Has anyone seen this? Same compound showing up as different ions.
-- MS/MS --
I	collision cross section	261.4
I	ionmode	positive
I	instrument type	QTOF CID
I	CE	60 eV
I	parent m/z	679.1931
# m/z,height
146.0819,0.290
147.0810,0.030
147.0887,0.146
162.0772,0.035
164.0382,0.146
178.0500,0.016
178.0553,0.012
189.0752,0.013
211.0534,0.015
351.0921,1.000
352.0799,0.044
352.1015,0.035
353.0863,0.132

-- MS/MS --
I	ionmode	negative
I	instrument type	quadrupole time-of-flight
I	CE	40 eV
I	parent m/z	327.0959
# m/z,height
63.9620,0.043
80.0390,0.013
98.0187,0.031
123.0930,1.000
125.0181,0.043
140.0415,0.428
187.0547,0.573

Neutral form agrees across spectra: 328.1019 from 679.1931 as [2M+Na]+; 328.1032 from 327.0959 as [M-H]-.
- Provide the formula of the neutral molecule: C13H20N4O2S2
- What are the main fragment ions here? from the [M-H]- precursor, 187.0547 C7H11N2O2S-; 140.0415 C6H8N2S-; 125.0181 C5H5N2S-; 123.0930 C7H11N2-; 63.9620 O2S-
- Tentative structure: CC(C)Cn1cnc(S(=O)(=O)Nc2nc(C(C)C)cs2)c1
